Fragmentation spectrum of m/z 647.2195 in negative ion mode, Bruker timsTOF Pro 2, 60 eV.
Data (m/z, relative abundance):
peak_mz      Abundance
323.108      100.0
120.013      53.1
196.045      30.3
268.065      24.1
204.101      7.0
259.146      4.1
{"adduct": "[2M-H]-", "neutral_mass": "324.1144", "formula": "C15H20N2O4S", "rdbe": "7", "groups": "amide; sulfonamide; benzene ring", "smiles": "C=CCNS(=O)(=O)c1cccc(C(=O)NC2CCCOC2)c1"}
